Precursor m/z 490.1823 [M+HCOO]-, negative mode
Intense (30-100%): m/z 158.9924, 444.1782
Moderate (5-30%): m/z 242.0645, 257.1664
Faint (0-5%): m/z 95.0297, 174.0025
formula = C23H28FN3O3S
neutral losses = CH2O2 (formic acid from the adduct) to 444.1782
rdbe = 11
smiles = O=C(NC1CCN(Cc2ccccc2)C1)C1CCCN(S(=O)(=O)c2ccc(F)cc2)C1
instrument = Bruker timsTOF Pro 2
collision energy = 40 eV
ccs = 215.4
